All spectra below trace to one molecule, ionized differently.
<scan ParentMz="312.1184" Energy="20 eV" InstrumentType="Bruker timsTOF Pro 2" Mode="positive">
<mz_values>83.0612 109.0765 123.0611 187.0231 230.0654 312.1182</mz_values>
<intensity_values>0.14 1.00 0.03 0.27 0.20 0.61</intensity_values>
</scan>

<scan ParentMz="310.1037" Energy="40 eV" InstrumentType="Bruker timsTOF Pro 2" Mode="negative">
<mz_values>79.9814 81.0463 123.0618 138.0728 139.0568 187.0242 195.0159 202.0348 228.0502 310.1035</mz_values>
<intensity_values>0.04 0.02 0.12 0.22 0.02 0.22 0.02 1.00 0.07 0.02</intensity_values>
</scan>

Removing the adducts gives 311.1111 from 312.1184 as [M+H]+; 311.1110 from 310.1037 as [M-H]-.
{"formula": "C14H18FN3O2S", "fragments": "from the [M+H]+ precursor, 230.0654 C10H13FNO2S+; 187.0231 C8H8FO2S+; 123.0611 C8H8F+; 109.0765 C6H9N2+; 83.0612 C4H7N2+", "name": "4-fluoro-3,5-dimethyl-N-[1-(1-methyl-1H-pyrazol-4-yl)ethyl]benzene-1-sulfonamide", "smiles": "Cc1cc(S(=O)(=O)NC(C)c2cnn(C)c2)cc(C)c1F"}
